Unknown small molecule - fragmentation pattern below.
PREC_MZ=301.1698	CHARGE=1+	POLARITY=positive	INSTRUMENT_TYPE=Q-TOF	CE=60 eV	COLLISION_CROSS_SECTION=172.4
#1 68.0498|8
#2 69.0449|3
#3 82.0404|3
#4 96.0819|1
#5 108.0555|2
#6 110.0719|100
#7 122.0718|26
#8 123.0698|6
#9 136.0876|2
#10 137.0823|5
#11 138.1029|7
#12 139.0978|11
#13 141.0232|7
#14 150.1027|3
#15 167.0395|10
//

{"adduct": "[M+H]+", "formula": "C13H24N4O2S", "smiles": "CCC(CC)S(=O)(=O)NCc1nnc(C2CCC2)n1C", "name": "N-[(5-cyclobutyl-4-methyl-4H-1,2,4-triazol-3-yl)methyl]pentane-3-sulfonamide"}
